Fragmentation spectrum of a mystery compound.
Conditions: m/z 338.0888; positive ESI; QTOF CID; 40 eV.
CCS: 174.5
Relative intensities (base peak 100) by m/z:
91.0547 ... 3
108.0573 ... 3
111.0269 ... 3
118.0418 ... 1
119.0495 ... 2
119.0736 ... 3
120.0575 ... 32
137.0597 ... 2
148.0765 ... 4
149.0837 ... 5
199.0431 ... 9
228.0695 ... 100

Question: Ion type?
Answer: [M+H]+
Question: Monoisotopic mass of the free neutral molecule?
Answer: 337.0806
Question: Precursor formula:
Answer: C16H20NO3S2+
Question: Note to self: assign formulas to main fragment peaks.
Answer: 228.0695 C10H14NO3S+; 199.0431 C9H11O3S+; 149.0837 C9H11NO+; 148.0765 C9H10NO+; 120.0575 C8H8O+; 91.0547 C7H7+
Question: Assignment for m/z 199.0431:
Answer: C9H11O3S+
Question: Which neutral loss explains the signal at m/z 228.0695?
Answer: C6H6S
Question: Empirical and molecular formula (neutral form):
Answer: C16H19NO3S2
Question: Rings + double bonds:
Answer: 8
Question: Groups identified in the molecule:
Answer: tertiary amine; benzene ring; thiophene
Question: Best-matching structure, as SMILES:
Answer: CS(=O)(=O)c1cccc(OCCN2CCc3sccc3C2)c1
